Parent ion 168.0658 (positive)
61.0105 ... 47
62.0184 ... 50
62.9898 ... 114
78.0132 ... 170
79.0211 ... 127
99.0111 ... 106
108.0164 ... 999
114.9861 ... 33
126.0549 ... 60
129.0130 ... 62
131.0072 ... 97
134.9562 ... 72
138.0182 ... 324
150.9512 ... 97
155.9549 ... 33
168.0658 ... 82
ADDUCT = [M+H]+
FORMULA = C8H9NO3
FRAGMENTS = 126.0549 C6H8NO2+; 99.0111 C7HN+
NEUTRAL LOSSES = C2H2O (ketene) to 126.0549
CLASS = Benzenoids > Benzene and substituted derivatives > Anilides
SMILES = CC(=O)Nc1ccc(O)c(O)c1
NAME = 3-Hydroxyacetaminophen
INSTRUMENT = Orbitrap ID-X
COLLISION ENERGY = 20% (normalized)
